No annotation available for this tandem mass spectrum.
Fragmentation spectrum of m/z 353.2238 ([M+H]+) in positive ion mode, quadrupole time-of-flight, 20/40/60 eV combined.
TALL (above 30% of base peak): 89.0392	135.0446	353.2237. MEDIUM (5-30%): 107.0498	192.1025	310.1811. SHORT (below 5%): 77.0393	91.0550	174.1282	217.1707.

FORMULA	C22H28N2O2
SMILES	O=C(c1cccc(CO)c1)N1CCCN(CCCc2ccccc2)CC1
NAME	{3-[4-(3-phenylpropyl)-1,4-diazepane-1-carbonyl]phenyl}methanol
